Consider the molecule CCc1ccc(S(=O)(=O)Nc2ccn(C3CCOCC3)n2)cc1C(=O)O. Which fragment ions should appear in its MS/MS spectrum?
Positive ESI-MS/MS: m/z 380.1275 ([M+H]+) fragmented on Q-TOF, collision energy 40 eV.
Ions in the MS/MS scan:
strong (>30%): 278.060 [C12H12N3O3S+]
medium (5-30%): 83.049 [C5H7O+] 132.057 [C7H6N3+] 186.103 197.026 [C9H9O3S+] 212.082 214.098 296.071 [C12H14N3O4S+] 308.071 [C13H14N3O4S+]
weak (<5%): 184.088 226.099
CCS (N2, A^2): 184.3
